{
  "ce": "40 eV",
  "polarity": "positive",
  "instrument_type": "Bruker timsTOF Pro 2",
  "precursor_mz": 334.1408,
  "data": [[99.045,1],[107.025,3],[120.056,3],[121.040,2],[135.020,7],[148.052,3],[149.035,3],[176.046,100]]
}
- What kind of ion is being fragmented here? [M+H]+
- what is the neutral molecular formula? C16H19N3O5
- Structure, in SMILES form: CCOC(=O)C1(C(=O)Nc2cnc3onc(C)c3c2)CCOCC1
- Compound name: ethyl 4-({3-methyl-[1,2]oxazolo[5,4-b]pyridin-5-yl}carbamoyl)oxane-4-carboxylate
